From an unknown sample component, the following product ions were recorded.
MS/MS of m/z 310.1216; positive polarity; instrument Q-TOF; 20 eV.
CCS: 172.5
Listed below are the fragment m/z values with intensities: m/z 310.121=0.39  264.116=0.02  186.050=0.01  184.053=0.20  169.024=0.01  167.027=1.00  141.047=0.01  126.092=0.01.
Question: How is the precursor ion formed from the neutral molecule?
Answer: [M+H]+
Question: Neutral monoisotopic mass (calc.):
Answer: 309.1132
Question: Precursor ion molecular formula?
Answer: C16H21ClNO3+
Question: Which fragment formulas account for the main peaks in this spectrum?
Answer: 184.053 C9H11ClNO+, 167.027 C9H8ClO+
Question: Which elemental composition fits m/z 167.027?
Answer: C9H8ClO+
Question: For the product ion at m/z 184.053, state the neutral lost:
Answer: C7H10O2
Question: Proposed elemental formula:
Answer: C16H20ClNO3
Question: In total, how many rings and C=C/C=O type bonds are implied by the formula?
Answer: 7
Question: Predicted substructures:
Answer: carboxylic acid, amide, benzene ring, aryl chloride
Question: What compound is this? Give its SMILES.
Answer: Cc1cc(Cl)c(C(=O)NC2CCC(C(=O)O)CC2)cc1C
